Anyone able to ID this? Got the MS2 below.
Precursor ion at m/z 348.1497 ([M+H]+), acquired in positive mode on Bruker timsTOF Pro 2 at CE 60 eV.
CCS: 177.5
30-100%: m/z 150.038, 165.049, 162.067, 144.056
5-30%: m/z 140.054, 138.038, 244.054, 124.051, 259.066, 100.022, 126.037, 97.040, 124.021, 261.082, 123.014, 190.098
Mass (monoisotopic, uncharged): 347.1416
Give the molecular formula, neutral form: C16H21N5O2S
How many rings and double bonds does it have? 9
Annotation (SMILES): CCn1ccnc(N2CCC(NC(C)=O)(c3nc(C)cs3)C2)c1=O
Structure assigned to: N-[1-(4-ethyl-3-oxo-3,4-dihydropyrazin-2-yl)-3-(4-methyl-1,3-thiazol-2-yl)pyrrolidin-3-yl]acetamide
